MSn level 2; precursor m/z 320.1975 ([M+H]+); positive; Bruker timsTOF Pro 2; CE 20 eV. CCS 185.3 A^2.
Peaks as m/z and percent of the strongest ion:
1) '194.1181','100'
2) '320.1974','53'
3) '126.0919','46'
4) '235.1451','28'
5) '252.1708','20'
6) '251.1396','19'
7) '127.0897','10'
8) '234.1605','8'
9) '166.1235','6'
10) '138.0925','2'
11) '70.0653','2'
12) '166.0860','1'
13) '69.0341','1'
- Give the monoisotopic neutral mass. 319.1896
- Looking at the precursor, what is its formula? C17H26N3O3+
- Label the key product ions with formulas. 235.1451 C13H19N2O2+, 194.1181 C11H16NO2+, 126.0919 C7H12NO+
- Composition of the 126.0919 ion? C7H12NO+
- Going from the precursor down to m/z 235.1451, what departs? C4H7NO
- Molecular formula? C17H25N3O3
- Total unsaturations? 7
- Substructures: amide, lactam
- Candidate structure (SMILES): O=C(NC1CCC(C(=O)N2CC(=O)N(C3CC3)C2)CC1)C1CC1
